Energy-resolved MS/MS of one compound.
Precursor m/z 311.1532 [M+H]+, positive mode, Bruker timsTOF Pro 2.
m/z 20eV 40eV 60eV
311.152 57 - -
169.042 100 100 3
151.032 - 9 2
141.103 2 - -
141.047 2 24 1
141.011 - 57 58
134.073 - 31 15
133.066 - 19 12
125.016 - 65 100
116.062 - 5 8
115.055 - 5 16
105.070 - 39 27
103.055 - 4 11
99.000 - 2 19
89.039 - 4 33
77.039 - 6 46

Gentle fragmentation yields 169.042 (C9H10ClO+) as the main ion, while stronger fragmentation makes 125.016 (C7H6Cl+) the main ion.
Q: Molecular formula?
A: C16H23ClN2O2
Q: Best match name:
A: 1-{4-[(2-chloro-6-ethoxyphenyl)methyl]-1,4-diazepan-1-yl}ethan-1-one
Q: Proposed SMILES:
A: CCOc1cccc(Cl)c1CN1CCCN(C(C)=O)CC1
